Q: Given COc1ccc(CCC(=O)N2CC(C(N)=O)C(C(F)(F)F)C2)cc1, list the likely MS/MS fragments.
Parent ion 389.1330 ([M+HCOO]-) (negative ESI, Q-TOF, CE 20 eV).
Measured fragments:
strong (>30%): 303.1153 283.1096 323.1218
medium (5-30%): 178.0878 141.0472 121.0408 112.0204 343.1278 161.0534
weak (<5%): 122.0247
